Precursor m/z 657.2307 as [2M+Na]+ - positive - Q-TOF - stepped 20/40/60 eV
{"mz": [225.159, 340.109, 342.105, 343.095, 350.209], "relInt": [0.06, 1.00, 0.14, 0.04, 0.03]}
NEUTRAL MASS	317.1198
FORMULA	C16H19N3O2S
PRECURSOR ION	C32H38N6NaO4S2+
FRAGMENTS	340.109 C16H19N3NaO2S+
